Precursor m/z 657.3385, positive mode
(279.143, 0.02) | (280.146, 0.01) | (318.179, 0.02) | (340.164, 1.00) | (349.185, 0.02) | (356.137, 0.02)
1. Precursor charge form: [2M+Na]+
2. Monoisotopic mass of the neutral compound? 317.1739
3. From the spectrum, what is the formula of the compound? C17H23N3O3
4. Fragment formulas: 340.164 C17H23N3NaO3+
5. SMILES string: CC(=O)N1CCOC(C(=O)N2CCC(c3ccccn3)CC2)C1
6. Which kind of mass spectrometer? Bruker timsTOF Pro 2
7. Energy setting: 40 eV
8. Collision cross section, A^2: 250.9
